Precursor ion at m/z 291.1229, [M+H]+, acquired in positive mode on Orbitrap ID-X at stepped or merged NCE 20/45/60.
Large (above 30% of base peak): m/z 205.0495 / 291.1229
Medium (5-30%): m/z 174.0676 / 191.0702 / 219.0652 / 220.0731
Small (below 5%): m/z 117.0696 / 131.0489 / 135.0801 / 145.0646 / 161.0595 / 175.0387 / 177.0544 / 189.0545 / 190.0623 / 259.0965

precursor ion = C16H19O5+
formula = C16H18O5
rdbe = 8
class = Coumarins and derivatives
groups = alcohol, methoxy, benzene ring
smiles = C=C(C)C(O)Cc1c(OC)cc2oc(=O)ccc2c1OC
name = (-)-Toddanol
